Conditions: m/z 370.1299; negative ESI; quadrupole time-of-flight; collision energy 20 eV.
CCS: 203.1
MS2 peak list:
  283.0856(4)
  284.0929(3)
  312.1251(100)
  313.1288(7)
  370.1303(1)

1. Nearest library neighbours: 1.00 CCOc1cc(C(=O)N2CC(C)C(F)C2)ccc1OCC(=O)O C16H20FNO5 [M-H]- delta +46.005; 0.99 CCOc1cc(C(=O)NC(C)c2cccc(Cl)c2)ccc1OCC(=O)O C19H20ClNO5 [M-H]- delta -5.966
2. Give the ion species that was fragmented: [M-H]-
3. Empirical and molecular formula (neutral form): C20H21NO6
4. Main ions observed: 312.1251 C18H18NO4-, 284.0929 C16H14NO4-, 283.0856 C16H13NO4-
5. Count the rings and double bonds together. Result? 11
6. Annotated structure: CCOc1cc(C(=O)NC2COc3ccccc3C2)ccc1OCC(=O)O
7. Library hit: 2-{4-[(3,4-dihydro-2H-1-benzopyran-3-yl)carbamoyl]-2-ethoxyphenoxy}acetic acid
